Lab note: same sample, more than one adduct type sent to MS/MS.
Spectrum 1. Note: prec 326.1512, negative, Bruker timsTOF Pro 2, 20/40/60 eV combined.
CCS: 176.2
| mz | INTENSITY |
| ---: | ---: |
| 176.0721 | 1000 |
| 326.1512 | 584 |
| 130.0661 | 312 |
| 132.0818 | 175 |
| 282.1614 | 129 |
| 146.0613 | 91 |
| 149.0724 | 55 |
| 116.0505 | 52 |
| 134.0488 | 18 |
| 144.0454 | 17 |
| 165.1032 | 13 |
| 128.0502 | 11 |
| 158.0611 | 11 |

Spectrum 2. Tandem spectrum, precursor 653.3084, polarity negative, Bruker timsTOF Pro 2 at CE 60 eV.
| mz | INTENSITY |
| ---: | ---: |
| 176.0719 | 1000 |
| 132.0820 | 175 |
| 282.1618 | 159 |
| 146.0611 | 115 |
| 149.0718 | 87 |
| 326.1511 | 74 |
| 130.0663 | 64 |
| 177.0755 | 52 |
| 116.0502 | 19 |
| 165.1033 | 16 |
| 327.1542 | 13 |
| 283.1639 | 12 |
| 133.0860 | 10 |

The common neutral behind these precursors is 327.1585 from 326.1512 as [M-H]-; 327.1578 from 653.3084 as [2M-H]-.
1. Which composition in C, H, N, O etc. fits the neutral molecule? C18H21N3O3
2. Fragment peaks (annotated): from the [2M-H]- precursor, 282.1618 C17H20N3O-; 176.0719 C10H10NO2-; 149.0718 C8H9N2O-; 146.0611 C9H8NO-; 132.0820 C9H10N-
3. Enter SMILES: Cc1nn(C)c(C)c1CC(=O)N1CC(CC(=O)O)c2ccccc21
